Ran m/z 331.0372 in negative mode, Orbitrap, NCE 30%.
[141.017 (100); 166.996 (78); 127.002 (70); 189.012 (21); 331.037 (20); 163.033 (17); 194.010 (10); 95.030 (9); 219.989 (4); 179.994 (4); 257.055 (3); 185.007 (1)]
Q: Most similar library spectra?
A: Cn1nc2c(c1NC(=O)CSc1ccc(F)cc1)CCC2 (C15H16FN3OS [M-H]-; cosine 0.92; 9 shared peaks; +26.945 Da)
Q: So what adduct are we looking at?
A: [M-H]-
Q: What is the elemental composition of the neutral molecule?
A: C16H13FN2OS2
Q: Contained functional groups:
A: amide, thioether, benzene ring, thiazole, aryl fluoride
Q: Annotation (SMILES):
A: Cc1nc2cc(NC(=O)CSc3ccc(F)cc3)ccc2s1
